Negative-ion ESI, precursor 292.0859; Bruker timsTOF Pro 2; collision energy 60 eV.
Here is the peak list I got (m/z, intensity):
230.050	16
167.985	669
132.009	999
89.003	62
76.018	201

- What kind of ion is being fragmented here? [M-H]-
- Neutral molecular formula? C14H16ClN3O2
- What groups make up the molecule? amide, phenol, benzene ring, pyrazole, aryl chloride
- Candidate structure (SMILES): CC(C)c1cc(C(=O)Nc2ccc(Cl)cc2O)n(C)n1
